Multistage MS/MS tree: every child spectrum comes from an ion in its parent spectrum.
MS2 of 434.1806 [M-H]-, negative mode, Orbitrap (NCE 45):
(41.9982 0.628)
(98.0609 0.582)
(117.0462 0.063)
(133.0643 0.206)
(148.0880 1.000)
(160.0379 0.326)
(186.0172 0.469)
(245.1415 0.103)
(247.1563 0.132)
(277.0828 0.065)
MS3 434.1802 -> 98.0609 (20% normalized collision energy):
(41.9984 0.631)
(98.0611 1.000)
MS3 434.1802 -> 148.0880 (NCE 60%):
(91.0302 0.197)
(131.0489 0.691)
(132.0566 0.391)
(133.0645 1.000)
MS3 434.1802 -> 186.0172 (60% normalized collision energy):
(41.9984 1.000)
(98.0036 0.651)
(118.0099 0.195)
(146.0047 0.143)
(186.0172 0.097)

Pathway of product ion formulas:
C21H23F3N5O2- -(C16H15F3N4O)-> C5H8NO-
C21H23F3N5O2- -(C13H13F3N2O2)-> C8H10N3-
C21H23F3N5O2- -(C13H20N4O)-> C8H3F3NO-
{"formula": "C21H24F3N5O2", "smiles": "Cn1c(CNC(=O)C2CCC2)nc2c1CN(C(=O)Nc1ccc(C(F)(F)F)cc1)CC2"}
